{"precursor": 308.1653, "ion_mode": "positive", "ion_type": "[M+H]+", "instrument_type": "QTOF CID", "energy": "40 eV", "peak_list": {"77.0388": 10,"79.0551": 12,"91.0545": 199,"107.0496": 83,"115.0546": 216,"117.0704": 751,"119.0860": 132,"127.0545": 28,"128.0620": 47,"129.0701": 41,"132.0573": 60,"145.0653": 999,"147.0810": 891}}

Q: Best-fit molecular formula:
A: C20H21NO2
Q: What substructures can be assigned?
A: amide; benzene ring
Q: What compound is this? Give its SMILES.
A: O=C(NCCc1ccc2c(c1)CCO2)c1cccc2c1CCC2
